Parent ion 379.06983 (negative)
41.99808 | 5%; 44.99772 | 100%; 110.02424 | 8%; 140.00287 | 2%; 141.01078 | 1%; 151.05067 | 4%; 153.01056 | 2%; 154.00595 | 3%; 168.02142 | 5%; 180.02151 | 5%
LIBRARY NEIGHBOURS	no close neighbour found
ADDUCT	[M+HCOO]-
FORMULA	C16H15ClN2O4
PRECURSOR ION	C17H16ClN2O6-
GROUPS	amide; lactam; benzene ring; furan; aryl chloride
SMILES	C1(=O)COc2ccc(Cl)cc2CN1CCNC(=O)c1ccoc1
INSTRUMENT	Orbitrap ID-X
COLLISION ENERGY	NCE 60
